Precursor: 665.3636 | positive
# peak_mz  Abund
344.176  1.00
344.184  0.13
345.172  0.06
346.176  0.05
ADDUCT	[2M+Na]+
FORMULA	C17H27N3OS
RDBE	6
INSTRUMENT	Bruker timsTOF Pro 2
COLLISION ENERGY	40 eV
CCS	257.1
